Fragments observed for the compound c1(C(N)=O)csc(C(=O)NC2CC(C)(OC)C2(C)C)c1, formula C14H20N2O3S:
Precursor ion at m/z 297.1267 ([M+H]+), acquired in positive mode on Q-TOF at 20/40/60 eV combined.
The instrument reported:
67.056 : 4 | 93.071 : 8 | 95.087 : 100 | 110.992 : 2 | 127.113 : 39 | 153.996 : 30 | 171.023 : 8 | 265.102 : 7 | 297.127 : 43
